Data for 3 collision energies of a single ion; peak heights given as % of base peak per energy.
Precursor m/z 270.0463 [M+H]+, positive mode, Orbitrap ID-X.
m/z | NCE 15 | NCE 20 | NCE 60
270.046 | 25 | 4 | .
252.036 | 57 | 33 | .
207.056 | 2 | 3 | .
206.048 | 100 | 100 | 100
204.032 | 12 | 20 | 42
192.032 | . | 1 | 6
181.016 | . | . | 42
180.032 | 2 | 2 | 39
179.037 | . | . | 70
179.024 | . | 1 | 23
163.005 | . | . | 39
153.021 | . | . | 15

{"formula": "C11H12ClN3OS", "smiles": "C[S+]([O-])CCNc1ccc2cc(Cl)cnc2n1"}
